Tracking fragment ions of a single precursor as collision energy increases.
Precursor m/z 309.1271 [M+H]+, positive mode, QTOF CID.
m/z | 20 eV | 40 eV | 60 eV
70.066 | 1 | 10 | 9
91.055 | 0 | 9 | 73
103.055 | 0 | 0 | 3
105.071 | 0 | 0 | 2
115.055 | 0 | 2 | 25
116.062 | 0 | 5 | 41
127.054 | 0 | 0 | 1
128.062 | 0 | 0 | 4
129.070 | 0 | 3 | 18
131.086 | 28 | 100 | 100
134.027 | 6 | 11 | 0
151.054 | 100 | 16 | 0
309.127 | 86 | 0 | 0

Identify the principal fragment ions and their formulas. 134.027 C4H8NO2S+; 131.086 C10H11+; 129.070 C10H9+; 116.062 C9H8+; 115.055 C9H7+; 91.055 C7H7+. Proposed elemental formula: C15H20N2O3S. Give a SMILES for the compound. NS(=O)(=O)C1CCN(C(=O)Cc2ccc3c(c2)CCC3)C1.
